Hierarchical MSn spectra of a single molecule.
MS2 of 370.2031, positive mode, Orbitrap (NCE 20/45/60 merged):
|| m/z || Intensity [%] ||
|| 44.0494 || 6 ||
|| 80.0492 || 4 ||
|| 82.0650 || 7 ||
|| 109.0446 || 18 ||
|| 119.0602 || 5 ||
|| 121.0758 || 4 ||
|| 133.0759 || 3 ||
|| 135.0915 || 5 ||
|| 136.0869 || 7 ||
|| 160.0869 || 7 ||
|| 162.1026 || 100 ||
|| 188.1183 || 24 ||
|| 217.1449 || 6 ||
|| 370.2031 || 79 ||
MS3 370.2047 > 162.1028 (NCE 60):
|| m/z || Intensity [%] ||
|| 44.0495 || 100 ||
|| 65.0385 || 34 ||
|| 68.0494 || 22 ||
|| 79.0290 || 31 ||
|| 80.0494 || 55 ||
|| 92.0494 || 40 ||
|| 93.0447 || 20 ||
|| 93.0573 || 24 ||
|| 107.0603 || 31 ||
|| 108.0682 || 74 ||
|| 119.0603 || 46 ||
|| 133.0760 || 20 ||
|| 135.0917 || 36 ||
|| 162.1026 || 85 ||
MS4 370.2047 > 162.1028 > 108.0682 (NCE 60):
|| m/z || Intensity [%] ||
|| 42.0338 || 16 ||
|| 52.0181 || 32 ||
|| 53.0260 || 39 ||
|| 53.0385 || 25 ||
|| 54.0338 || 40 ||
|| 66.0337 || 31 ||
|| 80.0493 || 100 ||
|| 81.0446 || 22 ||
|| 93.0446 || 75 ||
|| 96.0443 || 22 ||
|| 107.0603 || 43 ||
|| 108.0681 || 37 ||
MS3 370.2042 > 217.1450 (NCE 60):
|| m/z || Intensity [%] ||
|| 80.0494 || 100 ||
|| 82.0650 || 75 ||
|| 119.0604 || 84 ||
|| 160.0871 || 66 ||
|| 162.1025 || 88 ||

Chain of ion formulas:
C20H25FN5O+ -(C11H13FN2O)-> C9H12N3+ -(C3H4N)-> C6H8N2+
C20H25FN5O+ -(C8H8FNO)-> C12H17N4+
1. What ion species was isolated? [M+H]+
2. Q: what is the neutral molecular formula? C20H24FN5O
3. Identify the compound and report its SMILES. O=C(CN1CCN(c2ccc(C3CC3)nn2)CC1)NCc1ccc(F)cc1
